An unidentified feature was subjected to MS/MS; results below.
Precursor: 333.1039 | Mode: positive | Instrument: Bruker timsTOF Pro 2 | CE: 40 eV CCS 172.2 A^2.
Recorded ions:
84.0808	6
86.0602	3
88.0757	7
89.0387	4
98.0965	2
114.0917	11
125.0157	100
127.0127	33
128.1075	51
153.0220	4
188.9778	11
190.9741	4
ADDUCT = [M+H]+
FORMULA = C14H21ClN2O3S
SMILES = Cc1c(Cl)cccc1S(=O)(=O)NCC(C)N1CCOCC1
